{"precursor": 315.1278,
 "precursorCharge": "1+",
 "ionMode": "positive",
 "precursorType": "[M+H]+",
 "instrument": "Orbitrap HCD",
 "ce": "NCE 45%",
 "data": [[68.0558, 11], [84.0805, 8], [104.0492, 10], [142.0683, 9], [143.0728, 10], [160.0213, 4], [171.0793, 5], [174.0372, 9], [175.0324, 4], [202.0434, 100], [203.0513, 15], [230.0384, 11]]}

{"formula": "C16H18N4OS", "smiles": "O=C(CSc1ccc(-c2ccncc2)nn1)N1CCCCC1"}
